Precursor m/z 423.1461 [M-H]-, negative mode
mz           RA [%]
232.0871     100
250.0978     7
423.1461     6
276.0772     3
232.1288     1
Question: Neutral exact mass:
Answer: 424.1535
Question: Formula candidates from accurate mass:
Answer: C25H20N4O3 (-0.4 ppm), C13H29FN2O10S (+1.6 ppm), C15H29N4O6PS (-2.7 ppm), C11H26F2N6O7S (-4.2 ppm), C15H21ClF4N8 (+4.7 ppm); 98 CHNOPSFCl formulas within 5 ppm
Question: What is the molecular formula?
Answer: C25H20N4O3
Question: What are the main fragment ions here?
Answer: 232.0871 C15H10N3-
Question: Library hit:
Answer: ETHYL 3-[2-PHENYL-4-(PYRIDIN-4-YL)PYRIMIDINE-5-AMIDO]BENZOATE
Question: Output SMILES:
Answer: CCOC(=O)c1cccc(NC(=O)c2cnc(-c3ccccc3)nc2-c2ccncc2)c1
Question: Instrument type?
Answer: Orbitrap ID-X
Question: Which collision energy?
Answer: 30% (normalized)
